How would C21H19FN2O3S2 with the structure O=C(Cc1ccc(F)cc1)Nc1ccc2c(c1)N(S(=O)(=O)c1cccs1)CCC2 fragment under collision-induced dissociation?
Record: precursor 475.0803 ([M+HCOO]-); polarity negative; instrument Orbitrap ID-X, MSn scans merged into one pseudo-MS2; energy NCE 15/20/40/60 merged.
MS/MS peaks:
{"mz_values": [82.996,109.046,146.958,171.056,173.071,282.117,319.021,429.075],
 "intensity_values": [75,43,49,15,100,15,11,87]}
